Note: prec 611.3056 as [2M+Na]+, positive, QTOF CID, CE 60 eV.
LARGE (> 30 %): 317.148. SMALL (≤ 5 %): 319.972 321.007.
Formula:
C15H22N2O4
Top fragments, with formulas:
317.148 C15H22N2NaO4+
